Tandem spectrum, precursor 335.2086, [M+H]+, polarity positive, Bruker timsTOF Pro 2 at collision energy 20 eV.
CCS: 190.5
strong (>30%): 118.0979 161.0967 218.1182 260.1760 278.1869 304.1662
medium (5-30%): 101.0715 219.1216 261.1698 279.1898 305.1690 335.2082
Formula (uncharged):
C17H26N4O3
2D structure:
CNC(=O)NCCNC(=O)CNC(=O)c1ccc(C(C)(C)C)cc1
